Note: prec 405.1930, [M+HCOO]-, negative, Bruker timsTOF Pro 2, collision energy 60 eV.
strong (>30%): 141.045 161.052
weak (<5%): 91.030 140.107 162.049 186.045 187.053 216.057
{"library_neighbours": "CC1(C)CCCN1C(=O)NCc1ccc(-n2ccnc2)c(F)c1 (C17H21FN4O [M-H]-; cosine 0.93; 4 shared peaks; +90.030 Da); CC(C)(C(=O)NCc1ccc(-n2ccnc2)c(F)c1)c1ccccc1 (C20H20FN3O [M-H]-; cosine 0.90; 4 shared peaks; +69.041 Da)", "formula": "C19H25FN4O2", "rdbe": "9", "smiles": "C(CC)C1(CO)CCN(C(=O)NCc2ccc(-n3ccnc3)c(F)c2)C1"}
